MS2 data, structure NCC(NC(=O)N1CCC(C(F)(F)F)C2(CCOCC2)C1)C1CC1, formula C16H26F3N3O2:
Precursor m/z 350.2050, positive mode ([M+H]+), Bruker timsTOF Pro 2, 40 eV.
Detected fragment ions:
333.1791 100 C16H24F3N2O2+
291.1320 4 C13H18F3N2O2+
250.1057 12 C11H15F3NO2+
232.0954 3 C11H13F3NO+
224.1264 69 C10H17F3NO+
222.1108 4 C10H15F3NO+
220.0951 4 C10H13F3NO+
210.0926 2 C11H13FNO2+
206.0793 3 C9H11F3NO+
204.1001 3 C10H13F3N+
194.0794 3 C8H11F3NO+
178.0844 18 C8H11F3N+
177.0890 3 C9H12F3+
164.1075 4 C10H14NO+
164.0715 6 C9H10NO2+
135.0418 2 C6H6F3+
127.0873 3 C6H11N2O+
84.0815 20 C5H10N+
67.0549 4 C5H7+
Collision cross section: 180.2
